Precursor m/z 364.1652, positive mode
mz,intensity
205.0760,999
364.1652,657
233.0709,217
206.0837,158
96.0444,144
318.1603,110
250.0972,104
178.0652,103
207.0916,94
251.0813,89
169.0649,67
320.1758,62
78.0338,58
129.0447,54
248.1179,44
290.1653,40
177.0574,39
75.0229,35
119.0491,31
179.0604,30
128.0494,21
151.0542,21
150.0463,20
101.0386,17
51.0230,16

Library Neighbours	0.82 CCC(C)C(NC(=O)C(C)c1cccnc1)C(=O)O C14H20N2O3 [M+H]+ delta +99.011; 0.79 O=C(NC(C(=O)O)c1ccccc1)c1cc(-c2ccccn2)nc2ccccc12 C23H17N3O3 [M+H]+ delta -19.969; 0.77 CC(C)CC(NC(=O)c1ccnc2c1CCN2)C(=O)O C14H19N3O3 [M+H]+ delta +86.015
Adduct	[M+H]+
Formula	C21H21N3O3
Fragments	233.0709 C15H9N2O+; 206.0837 C14H10N2+; 205.0760 C14H9N2+
Class	Amino acids, peptides, and analogues
Smiles	CC(C)CC(NC(=O)c1cc(-c2ccccn2)nc2ccccc12)C(=O)O
Instrument	Orbitrap ID-X, MSn scans merged into one pseudo-MS2
Collision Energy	merged NCE 20/40/45/60
